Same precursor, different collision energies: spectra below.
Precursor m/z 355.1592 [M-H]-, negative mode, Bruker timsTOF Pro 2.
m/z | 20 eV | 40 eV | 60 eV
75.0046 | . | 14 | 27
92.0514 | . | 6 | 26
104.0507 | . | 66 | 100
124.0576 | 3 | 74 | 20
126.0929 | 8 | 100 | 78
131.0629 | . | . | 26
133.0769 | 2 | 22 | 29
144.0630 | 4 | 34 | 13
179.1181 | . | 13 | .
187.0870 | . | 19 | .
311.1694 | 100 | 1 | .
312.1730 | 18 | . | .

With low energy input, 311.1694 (C15H21F2N4O-) is the prominent product ion; with high energy input, 104.0507 (C7H6N-) is.
Question: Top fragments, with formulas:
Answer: 311.1694 C15H21F2N4O-; 126.0929 C7H12NO-; 104.0507 C7H6N-
Question: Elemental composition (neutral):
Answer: C16H22F2N4O3
Question: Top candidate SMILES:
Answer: CC1(C)CC(C(=O)N2CCC(n3nnc(C(=O)O)c3C(F)F)CC2)C1
